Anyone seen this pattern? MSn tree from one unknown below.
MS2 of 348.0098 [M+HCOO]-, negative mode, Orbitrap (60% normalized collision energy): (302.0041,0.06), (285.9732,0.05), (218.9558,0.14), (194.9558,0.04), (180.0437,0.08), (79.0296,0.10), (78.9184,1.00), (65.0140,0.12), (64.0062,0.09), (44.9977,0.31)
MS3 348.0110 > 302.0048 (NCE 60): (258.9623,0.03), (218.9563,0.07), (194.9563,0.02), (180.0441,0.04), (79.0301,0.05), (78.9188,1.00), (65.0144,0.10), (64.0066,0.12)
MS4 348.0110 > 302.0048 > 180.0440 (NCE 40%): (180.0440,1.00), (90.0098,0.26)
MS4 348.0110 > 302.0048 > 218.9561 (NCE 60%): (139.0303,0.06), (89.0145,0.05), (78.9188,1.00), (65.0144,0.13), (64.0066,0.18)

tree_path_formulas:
C13H11BrN5O2- -(CH2O2)-> C12H9BrN5-
Q: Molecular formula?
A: C12H10BrN5
Q: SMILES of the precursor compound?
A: CNc1ncnc2c1cnn2-c1cccc(Br)c1
